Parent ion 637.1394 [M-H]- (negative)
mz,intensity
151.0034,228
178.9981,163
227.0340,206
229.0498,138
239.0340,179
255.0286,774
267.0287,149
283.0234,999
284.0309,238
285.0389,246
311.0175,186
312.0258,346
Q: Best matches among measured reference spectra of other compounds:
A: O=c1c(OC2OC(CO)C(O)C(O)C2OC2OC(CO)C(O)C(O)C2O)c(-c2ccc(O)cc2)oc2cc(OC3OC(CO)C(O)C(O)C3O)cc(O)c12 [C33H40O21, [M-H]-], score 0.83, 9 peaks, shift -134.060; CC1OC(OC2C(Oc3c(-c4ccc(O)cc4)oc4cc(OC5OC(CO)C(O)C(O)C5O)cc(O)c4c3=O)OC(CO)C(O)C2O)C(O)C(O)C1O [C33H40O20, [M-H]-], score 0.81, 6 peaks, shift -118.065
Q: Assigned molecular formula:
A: C28H30O17
Q: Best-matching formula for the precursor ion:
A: C28H29O17-
Q: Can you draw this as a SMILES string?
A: O=c1c(OC2OC(CO)C(O)C(O)C2OC2OC(CO)C(O)C(O)C2O)c(-c2ccc(O)cc2)oc2cc3c(c(O)c12)OCO3
Q: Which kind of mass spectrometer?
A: Orbitrap ID-X
Q: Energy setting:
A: 60% (normalized)
